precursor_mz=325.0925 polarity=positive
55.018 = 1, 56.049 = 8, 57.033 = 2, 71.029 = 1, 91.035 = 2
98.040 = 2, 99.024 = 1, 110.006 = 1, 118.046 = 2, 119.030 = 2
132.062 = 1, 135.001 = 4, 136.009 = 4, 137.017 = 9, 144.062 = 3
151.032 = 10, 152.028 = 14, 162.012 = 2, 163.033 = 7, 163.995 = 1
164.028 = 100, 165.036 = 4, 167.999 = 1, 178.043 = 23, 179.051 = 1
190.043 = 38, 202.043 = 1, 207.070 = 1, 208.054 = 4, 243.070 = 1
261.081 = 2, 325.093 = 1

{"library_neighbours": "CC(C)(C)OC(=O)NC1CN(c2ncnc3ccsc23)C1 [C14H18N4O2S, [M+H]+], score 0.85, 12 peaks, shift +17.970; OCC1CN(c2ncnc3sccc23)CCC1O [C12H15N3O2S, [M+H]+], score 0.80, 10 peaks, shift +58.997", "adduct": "[M+H]+", "formula": "C14H14F2N4OS", "precursor_ion": "C14H15F2N4OS+", "fragments": "190.043 C9H8N3S+, 178.043 C8H8N3S+, 164.028 C7H6N3S+, 152.028 C6H6N3S+, 137.017 C6H5N2S+", "smiles": "O=C(NC1CN(c2ncnc3ccsc23)C1)C1CC(F)(F)C1", "instrument": "Orbitrap ID-X", "collision_energy": "60% (normalized)"}
